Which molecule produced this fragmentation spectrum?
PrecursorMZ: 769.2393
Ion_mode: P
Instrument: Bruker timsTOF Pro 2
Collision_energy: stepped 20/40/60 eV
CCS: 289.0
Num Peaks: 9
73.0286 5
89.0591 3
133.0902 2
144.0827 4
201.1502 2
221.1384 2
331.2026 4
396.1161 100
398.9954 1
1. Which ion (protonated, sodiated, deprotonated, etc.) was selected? [2M+Na]+
2. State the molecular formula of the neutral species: C19H20FN3O2S
3. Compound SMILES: CC1CN(Cc2nc3cc(-c4ccc(F)cc4)sc3c(=O)[nH]2)CC(C)O1
